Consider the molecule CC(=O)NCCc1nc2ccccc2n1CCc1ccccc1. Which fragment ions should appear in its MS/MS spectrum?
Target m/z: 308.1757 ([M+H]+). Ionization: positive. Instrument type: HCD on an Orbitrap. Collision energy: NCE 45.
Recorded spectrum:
105.0696|100
119.0486|15
125.0578|3
145.0757|6
173.1069|9
237.1389|7
249.1385|92
266.1652|5
308.1761|2
